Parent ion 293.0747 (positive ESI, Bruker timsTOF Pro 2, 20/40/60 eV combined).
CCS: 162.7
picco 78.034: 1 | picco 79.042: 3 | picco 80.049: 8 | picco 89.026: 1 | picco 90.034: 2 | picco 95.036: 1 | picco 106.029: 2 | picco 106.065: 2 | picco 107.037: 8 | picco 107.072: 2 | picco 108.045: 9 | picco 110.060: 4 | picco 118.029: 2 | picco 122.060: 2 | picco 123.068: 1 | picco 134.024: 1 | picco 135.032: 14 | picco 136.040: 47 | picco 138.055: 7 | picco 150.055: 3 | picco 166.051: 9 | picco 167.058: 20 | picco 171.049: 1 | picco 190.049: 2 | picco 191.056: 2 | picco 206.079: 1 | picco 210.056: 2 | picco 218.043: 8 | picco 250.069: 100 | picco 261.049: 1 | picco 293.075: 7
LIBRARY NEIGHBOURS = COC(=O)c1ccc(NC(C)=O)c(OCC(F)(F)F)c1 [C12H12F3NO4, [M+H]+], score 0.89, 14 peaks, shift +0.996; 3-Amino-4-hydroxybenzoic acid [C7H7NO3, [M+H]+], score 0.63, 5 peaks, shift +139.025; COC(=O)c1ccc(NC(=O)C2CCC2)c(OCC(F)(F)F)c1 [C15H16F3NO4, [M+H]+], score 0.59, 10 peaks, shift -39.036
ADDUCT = [M+H]+
NEUTRAL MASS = 292.0671
FORMULA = C11H11F3N2O4
PRECURSOR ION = C11H12F3N2O4+
FRAGMENTS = 250.069 C10H11F3NO3+, 218.043 C9H7F3NO2+, 138.055 C7H8NO2+, 136.040 C7H6NO2+, 135.032 C7H5NO2+
SMILES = COC(=O)c1ccc(NC(N)=O)c(OCC(F)(F)F)c1
